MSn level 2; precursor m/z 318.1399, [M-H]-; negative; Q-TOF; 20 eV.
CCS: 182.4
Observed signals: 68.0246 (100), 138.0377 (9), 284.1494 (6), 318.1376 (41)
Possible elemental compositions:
C9H20F3N5O4 (+1.4 ppm), C15H21N5OS (+1.6 ppm), C13H26N3O2PS (-3.6 ppm), C14H26ClN3OS (-4.2 ppm), C10H21F4N5S (+5.6 ppm); 31 CHNOPSFCl formulas within 10 ppm
Chemical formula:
C15H21N5OS
Fragment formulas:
138.0377 C7H8NS-; 68.0246 C2H2N3-
What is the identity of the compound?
N-[1-(4,5,6,7-tetrahydro-1,3-benzothiazol-2-yl)ethyl]-4-(1H-1,2,4-triazol-1-yl)butanamide
Structure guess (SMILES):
CC(NC(=O)CCCn1cncn1)c1nc2c(s1)CCCC2
